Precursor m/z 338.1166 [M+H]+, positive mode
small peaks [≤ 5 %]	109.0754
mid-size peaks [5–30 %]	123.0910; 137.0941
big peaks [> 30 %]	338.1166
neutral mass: 337.1096
formula: C15H19N3O4S
precursor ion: C15H20N3O4S+
smiles: COC(=O)c1ccc(S(=O)(=O)NCCc2cc(C)n(C)n2)cc1
instrument: Orbitrap ID-X
collision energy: NCE 20
